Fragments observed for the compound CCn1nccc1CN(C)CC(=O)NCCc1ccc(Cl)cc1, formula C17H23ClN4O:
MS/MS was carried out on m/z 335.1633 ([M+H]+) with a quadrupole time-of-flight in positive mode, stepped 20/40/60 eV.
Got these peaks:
strong (>30%): 81.0460 109.0771
medium (5-30%): 239.0953 335.1635
weak (<5%): 139.0321 168.0584
CCS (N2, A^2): 178.0
